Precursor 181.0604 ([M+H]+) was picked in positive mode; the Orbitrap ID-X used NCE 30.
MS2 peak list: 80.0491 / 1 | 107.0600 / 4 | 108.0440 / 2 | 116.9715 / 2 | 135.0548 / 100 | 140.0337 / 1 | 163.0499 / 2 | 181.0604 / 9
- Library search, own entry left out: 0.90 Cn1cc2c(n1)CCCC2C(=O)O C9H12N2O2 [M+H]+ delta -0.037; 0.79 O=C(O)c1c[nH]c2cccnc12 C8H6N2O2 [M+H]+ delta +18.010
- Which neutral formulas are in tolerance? C6H10F2N2S (-0.8 ppm), C8H8N2O3 (-2.0 ppm)
- Formula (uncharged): C8H8N2O3
- Best-matching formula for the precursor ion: C8H9N2O3+
- RDBE: 6
- Name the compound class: Amino acids, peptides, and analogues
- Known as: Nicotinuric acid
- What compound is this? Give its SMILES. O=C(O)CNC(=O)c1cccnc1
